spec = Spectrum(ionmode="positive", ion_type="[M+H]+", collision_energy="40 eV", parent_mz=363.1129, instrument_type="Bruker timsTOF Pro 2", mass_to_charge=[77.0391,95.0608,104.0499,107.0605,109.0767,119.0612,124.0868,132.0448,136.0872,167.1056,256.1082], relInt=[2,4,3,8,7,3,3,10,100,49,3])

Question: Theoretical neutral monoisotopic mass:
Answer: 362.1049
Question: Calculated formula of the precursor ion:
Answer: C16H19N4O4S+
Question: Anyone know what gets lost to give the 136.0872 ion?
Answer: C9H9NO4S
Question: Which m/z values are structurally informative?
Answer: 77.0391 = phenyl
Question: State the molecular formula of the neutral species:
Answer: C16H18N4O4S
Question: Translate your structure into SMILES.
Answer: Cn1cc(C2CN(S(=O)(=O)Cc3noc4ccccc34)CCO2)cn1
